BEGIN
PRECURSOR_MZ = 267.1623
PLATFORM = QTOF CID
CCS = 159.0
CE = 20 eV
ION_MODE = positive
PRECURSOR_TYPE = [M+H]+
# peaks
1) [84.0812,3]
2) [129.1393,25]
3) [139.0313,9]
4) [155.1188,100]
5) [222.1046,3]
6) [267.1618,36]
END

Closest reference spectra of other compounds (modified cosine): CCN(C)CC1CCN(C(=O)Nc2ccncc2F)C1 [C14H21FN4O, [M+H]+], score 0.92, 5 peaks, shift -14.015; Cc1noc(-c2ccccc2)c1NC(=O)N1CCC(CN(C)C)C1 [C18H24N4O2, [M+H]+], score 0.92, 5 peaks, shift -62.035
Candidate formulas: C10H20F2N4O2 (-1.5 ppm), C13H19FN4O (+2.8 ppm), C16H18N4 (+7.1 ppm); 13 CHNOPSFCl formulas within 10 ppm
Empirical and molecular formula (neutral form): C13H19FN4O
Fragmentation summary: 155.1188 C8H15N2O+, 139.0313 C6H4FN2O+, 129.1393 C7H17N2+
Molecular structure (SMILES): CN(C)CC1CCN(C(=O)Nc2ccncc2F)C1
